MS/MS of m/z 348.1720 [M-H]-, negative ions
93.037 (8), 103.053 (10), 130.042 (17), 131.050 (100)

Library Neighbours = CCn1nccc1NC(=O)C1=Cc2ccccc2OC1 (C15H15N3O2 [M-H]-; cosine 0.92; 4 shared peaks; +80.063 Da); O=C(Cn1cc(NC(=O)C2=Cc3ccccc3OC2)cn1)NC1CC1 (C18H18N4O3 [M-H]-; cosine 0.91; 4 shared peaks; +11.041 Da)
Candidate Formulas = C14H28F4NO2P (-0.3 ppm), C21H23N3O2 (+0.7 ppm), C11H21F2N9O2 (+1.9 ppm), C11H26F3N5O2S (+9.6 ppm); 39 CHNOPSFCl formulas within 10 ppm
Formula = C21H23N3O2
Fragments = 131.050 C9H7O-; 130.042 C7H4N3-; 103.053 C8H7-; 93.037 C6H5O-
Groups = amide; benzene ring; pyridine; piperidine
Smiles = O=C(NCc1ccc(N2CCCCC2)nc1)C1=Cc2ccccc2OC1
Instrument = Bruker timsTOF Pro 2
Collision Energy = 60 eV
Ccs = 199.7
